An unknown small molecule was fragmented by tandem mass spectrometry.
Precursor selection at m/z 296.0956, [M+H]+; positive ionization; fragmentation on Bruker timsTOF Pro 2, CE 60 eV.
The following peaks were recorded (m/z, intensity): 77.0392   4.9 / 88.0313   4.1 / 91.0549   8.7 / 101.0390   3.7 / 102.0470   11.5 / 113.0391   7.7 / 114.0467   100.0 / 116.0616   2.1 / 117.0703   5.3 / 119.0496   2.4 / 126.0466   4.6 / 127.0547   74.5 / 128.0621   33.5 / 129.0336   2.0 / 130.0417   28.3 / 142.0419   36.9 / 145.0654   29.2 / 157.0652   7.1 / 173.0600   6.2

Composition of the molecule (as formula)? C14H17NO4S
Which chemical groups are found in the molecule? alcohol, methoxy, sulfonamide, benzene ring
Output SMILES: COc1ccc(S(=O)(=O)NCC(C)O)c2ccccc12
Structure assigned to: N-(2-hydroxypropyl)-4-methoxynaphthalene-1-sulfonamide
